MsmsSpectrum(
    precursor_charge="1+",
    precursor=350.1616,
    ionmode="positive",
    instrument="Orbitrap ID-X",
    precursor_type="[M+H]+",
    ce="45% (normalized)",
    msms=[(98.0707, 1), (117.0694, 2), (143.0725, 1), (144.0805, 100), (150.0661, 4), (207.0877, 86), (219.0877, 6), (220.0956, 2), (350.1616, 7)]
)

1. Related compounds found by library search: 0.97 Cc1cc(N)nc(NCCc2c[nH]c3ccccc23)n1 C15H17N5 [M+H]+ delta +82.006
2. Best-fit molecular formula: C19H19N5O2
3. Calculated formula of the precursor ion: C19H20N5O2+
4. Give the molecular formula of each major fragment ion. 219.0877 C10H11N4O2+; 207.0877 C9H11N4O2+; 150.0661 C7H8N3O+; 144.0805 C10H10N+
5. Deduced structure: Cn1c(=O)c2c(NCCc3c[nH]c4ccccc34)ccnc2n(C)c1=O
